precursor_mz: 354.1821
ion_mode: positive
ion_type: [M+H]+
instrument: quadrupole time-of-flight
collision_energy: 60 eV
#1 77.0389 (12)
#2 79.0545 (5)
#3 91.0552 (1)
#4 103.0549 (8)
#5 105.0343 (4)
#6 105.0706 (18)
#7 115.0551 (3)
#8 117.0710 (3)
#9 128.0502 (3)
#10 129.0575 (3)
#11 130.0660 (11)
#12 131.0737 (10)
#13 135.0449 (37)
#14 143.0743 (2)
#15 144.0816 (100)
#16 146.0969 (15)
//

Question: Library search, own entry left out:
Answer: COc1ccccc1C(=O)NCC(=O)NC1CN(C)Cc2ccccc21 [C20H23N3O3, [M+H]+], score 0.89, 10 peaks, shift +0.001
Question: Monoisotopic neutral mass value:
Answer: 353.1739
Question: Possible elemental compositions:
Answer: C20H23N3O3 (+2.5 ppm), C12H24F5N3O3 (+2.9 ppm), C12H27N5O5S (+4.3 ppm), C25H23NO (-8.9 ppm); 45 CHNOPSFCl formulas within 10 ppm
Question: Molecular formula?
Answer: C20H23N3O3
Question: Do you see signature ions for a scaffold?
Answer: 135.0449 = methylenedioxybenzyl or methoxybenzoyl; 77.0389 = phenyl
Question: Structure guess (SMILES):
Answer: CN1Cc2ccccc2C(NC(=O)N(C)Cc2ccc3c(c2)OCO3)C1
